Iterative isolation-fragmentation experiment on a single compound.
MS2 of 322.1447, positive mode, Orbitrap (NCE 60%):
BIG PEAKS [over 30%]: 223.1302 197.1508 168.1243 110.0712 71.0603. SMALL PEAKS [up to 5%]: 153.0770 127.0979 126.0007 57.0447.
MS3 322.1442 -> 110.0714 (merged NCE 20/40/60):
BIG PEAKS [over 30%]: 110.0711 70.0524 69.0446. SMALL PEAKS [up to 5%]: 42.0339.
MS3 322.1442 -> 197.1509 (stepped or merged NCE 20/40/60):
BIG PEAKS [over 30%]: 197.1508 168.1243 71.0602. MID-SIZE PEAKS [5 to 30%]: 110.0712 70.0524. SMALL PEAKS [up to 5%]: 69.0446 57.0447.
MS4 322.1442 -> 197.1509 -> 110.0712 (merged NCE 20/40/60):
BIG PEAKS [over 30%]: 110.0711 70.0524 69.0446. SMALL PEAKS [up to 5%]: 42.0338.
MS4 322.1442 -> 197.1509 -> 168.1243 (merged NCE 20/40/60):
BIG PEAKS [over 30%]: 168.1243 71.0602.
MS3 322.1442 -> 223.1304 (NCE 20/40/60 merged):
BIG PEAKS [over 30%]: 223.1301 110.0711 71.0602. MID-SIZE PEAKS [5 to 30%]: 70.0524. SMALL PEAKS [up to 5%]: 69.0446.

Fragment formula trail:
C13H20N7OS+ -(C5H3NOS)-> C8H17N6+ -(CH3N)-> C7H14N5+
C13H20N7OS+ -(C4H5NS)-> C9H15N6O+
ADDUCT: [M+H]+
FORMULA: C13H19N7OS
SMILES: CN(C)c1nc(CNC(=O)Nc2cccs2)nc(N(C)C)n1
